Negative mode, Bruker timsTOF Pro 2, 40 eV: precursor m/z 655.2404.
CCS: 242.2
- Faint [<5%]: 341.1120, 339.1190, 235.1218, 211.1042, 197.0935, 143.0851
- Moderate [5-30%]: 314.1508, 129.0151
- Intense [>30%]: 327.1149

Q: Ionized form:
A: [2M-H]-
Q: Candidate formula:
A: C15H18F2N2O4
Q: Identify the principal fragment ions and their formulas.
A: 197.0935 C9H13N2O3-
Q: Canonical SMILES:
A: CC(Oc1cccc(F)c1F)C(=O)N1CCN(CC(=O)O)CC1
